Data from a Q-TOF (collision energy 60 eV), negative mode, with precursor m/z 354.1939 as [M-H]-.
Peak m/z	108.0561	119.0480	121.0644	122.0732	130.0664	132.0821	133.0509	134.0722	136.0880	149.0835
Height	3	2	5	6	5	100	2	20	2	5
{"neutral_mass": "355.2008", "precursor_ion": "C19H24N5O2-", "fragments": "134.0722 C7H8N3-; 132.0821 C9H10N-; 122.0732 C6H8N3-", "formula": "C19H25N5O2", "rdbe": "10", "groups": "amide; pyridine", "smiles": "C(=O)(c1ccc(C2CC2)nc1C)N(C)CC1OCCC1c1nc(C)n[nH]1"}
